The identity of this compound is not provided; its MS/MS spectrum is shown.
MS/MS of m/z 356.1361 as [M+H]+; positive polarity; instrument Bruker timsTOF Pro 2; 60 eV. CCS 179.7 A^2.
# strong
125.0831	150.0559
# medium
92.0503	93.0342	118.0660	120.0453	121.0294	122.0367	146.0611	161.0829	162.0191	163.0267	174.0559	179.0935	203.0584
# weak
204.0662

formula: C17H17N5O4
smiles: C(=O)(Nc1nncn1C1CC1)C1CC(=O)N(c2ccc3c(c2)OCO3)C1
